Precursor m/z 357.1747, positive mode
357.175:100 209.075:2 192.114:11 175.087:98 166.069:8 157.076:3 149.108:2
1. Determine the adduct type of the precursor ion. [M+H]+
2. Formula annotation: C19H24N4OS
3. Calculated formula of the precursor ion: C19H25N4OS+
4. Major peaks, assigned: 192.114 C10H14N3O+, 175.087 C10H11N2O+, 166.069 C9H12NS+, 157.076 C10H9N2+
5. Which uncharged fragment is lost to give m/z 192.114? C9H11NS
6. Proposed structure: O=C(NCCc1nc2c(s1)CCCC2)c1cccnc1N1CCCC1
7. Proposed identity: 2-(pyrrolidin-1-yl)-N-[2-(4,5,6,7-tetrahydro-1,3-benzothiazol-2-yl)ethyl]pyridine-3-carboxamide
8. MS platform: Bruker timsTOF Pro 2
9. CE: 20 eV
10. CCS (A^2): 189.4
